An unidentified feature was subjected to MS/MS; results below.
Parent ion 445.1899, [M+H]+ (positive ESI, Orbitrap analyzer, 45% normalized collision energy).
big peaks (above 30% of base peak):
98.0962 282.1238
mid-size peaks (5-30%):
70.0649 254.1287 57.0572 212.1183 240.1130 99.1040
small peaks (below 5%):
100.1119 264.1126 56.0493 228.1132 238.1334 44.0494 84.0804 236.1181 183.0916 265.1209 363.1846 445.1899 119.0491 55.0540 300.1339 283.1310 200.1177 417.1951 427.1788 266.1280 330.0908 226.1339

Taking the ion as [M+H]+, the neutral mass is 445.1899 - 1.0073 = 444.1826 Da.
Mass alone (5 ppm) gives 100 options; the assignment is C22H28N4O4S, error -1.1 ppm, RDBE 11.
Breaking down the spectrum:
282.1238 C16H16N3O2+, loss of C6H13NO2S
254.1287 C15H16N3O+, loss of C7H13NO3S
240.1130 C14H14N3O+, loss of C8H15NO3S
212.1183 C13H14N3+, loss of C9H15NO4S
98.0962 C6H12N+, loss of C16H17N3O4S
70.0649 C4H8N+, loss of C18H21N3O4S
57.0572 C3H7N+, loss of C19H22N3O4S
Matched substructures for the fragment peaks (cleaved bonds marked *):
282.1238 *c1cc(-c2c(CC)nn3c2NC(=O)CCC3=O)ccc1C
98.0962 *N1CCCCCC1
Structure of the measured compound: 3-[3-(AZEPANE-1-SULFONYL)-4-METHYLPHENYL]-2-ETHYL-4H,5H,6H,7H,8H-PYRAZOLO[1,5-A][1,3]DIAZEPINE-5,8-DIONE, C22H28N4O4S, CCc1nn2c(c1-c1ccc(C)c(S(=O)(=O)N3CCCCCC3)c1)NC(=O)CCC2=O.
